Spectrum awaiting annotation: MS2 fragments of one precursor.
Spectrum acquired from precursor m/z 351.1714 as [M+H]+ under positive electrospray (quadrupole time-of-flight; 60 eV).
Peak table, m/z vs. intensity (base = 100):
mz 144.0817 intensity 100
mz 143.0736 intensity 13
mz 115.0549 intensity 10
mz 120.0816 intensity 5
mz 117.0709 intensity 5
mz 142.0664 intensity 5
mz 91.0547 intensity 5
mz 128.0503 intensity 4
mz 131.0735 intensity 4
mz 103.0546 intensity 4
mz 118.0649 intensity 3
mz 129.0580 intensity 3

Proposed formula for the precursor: C21H23N2O3+. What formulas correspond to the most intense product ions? 144.0817 C10H10N+, 143.0736 C10H9N+, 142.0664 C10H8N+, 128.0503 C9H6N+, 120.0816 C8H10N+, 117.0709 C9H9+, 115.0549 C9H7+, 91.0547 C7H7+. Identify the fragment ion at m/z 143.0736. C10H9N+. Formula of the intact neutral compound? C21H22N2O3. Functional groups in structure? ester; amide; benzene ring; indole. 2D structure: O=C(Cc1c[nH]c2cccc(C)c12)Nc1cccc(CCOC(C)=O)c1.
